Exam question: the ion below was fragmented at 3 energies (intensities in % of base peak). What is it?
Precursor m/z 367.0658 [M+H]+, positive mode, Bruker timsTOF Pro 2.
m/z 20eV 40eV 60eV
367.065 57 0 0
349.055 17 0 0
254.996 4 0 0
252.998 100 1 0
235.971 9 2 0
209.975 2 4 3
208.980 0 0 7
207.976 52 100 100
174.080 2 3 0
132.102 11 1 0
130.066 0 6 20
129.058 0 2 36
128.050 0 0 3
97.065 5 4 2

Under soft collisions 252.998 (C10H10BrN2O+) leads; under hard collisions 207.976 (C9H7BrN+) leads.
Interpreted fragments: 349.055 C16H18BrN2O2+; 252.998 C10H10BrN2O+; 207.976 C9H7BrN+; 132.102 C6H14NO2+; 130.066 C9H8N+; 129.058 C9H7N+
Candidate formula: C16H19BrN2O3
Give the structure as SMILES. C(C(=O)NC1(CO)CCOCC1)c1c[nH]c2cc(Br)ccc12
Name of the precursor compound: 2-(6-bromo-1H-indol-3-yl)-N-[4-(hydroxymethyl)oxan-4-yl]acetamide
